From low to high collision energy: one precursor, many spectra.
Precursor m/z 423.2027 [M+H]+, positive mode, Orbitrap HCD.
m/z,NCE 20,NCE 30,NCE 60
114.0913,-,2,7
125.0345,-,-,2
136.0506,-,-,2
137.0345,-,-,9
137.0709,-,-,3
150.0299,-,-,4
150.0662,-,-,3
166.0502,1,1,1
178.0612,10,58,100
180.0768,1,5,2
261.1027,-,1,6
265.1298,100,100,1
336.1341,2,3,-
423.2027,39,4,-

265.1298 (C12H17N4O3+) dominates at low energy and 178.0612 (C8H8N3O2+) at high energy.
{"fragments": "265.1298 C12H17N4O3+, 178.0612 C8H8N3O2+", "formula": "C23H26N4O4", "smiles": "c12ccccc1c(C1NC(=O)NC3=C1C(=O)N(CCN1CCOCC1)C3)c(OC)cc2"}
